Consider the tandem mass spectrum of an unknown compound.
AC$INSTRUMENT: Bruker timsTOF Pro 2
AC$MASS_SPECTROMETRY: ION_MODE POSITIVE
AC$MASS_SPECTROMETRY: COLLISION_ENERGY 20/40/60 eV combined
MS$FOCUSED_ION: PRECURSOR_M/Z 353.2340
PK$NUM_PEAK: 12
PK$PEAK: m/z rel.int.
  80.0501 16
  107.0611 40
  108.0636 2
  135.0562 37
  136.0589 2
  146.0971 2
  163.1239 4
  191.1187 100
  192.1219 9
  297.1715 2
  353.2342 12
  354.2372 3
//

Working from [M+H]+: M = 353.2340 - 1.0073 = 352.2267 Da.
Exam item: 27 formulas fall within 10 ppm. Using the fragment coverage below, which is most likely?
C21H28N4O +1.2 ppm, 93%
C18H29FN4O2 -2.1 ppm, 92%
C19H33N2O2P -3.5 ppm, 92%
C20H33ClN2O -4.0 ppm, 92%
Fragment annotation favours C21H28N4O, with a +1.2 ppm error and RDBE of 10.
Formulas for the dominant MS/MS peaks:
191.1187 C11H15N2O+, loss of C10H14N2
163.1239 C10H15N2+, loss of C11H14N2O
135.0562 C7H7N2O+, loss of C14H22N2
107.0611 C6H7N2+, loss of C15H22N2O
Suggested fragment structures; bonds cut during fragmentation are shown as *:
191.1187 *C(=O)c1cnn(C(C)CC)c1C1CC1
163.1239 *c1cnn(C(C)CC)c1C1CC1
135.0562 *C(=O)c1cnn(*)c1C1CC1
107.0611 *c1cnn(*)c1C1CC1
Compound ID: 4-[1-(butan-2-yl)-5-cyclopropyl-1H-pyrazole-4-carbonyl]-1-methyl-2,3,4,5-tetrahydro-1H-1,4-benzodiazepine; molecular formula C21H28N4O; SMILES CCC(C)n1ncc(C(=O)N2CCN(C)c3ccccc3C2)c1C1CC1
